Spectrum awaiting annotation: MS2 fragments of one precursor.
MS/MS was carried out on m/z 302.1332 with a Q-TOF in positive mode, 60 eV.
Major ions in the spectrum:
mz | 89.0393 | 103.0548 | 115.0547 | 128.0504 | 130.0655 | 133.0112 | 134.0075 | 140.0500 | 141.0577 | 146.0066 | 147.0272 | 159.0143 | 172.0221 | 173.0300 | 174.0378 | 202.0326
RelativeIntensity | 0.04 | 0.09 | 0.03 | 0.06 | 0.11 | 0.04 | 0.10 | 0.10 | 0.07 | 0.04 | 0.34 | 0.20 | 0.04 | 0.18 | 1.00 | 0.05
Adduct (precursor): [M+H]+
What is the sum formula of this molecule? C16H19N3OS
Inferred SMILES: Cc1csc(-c2ccc(C(=O)N3CCN(C)CC3)cc2)n1
